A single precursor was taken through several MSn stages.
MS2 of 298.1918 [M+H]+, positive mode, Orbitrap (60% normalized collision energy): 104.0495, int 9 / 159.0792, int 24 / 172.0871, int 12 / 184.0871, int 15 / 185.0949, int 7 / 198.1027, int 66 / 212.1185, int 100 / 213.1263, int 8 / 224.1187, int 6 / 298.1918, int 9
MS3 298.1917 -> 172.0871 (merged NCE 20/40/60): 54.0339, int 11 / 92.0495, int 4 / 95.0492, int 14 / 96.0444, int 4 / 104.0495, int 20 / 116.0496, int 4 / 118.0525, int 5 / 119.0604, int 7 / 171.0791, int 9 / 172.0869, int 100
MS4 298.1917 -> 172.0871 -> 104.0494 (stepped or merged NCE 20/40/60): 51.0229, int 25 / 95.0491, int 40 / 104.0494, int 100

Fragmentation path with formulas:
C18H24N3O+ -(C8H14O)-> C10H10N3+
{"formula": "C18H23N3O", "smiles": "c1ccc(-c2nnc3n2CCCCC3C2CCOCC2)cc1"}
